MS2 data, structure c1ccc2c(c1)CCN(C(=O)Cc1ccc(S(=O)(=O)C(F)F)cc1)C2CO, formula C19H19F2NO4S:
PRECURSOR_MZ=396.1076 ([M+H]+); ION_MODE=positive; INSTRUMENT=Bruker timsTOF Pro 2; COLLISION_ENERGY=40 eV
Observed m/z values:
**Big peaks, 30-100%** 119.086, 129.070, 146.097
**Mid-size peaks, 5-30%** 91.055, 117.070, 128.063, 147.081, 154.009, 164.108, 205.013, 263.131
**Small peaks, 0-5%** 90.047, 115.054, 127.055, 131.074, 144.081
Ion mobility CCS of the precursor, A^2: 193.8
